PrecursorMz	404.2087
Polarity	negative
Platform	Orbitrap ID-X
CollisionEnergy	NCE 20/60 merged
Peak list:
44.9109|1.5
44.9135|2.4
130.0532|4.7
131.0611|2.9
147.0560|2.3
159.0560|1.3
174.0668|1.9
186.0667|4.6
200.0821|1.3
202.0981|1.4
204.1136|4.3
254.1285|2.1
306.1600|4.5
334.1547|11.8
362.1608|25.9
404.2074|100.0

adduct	[M-H]-
formula	C23H27N5O2
class	Organoheterocyclic compounds > Piperidines > N-acylpiperidines
smiles	Cc1nc2ccc(C(=O)N3CCC4(CC3)CC(=O)c3c(cnn3C(C)C)C4)cc2[nH]1
